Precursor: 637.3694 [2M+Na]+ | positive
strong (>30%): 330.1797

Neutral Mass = 307.1896
Formula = C16H25N3O3
Rdbe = 6
Instrument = Bruker timsTOF Pro 2
Collision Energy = 20/40/60 eV combined
Ccs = 242.9
